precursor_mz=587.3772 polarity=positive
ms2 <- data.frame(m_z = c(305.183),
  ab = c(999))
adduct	[2M+Na]+
neutral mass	282.1943
formula	C15H26N2O3
instrument	Bruker timsTOF Pro 2
collision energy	60 eV
ccs	249.9
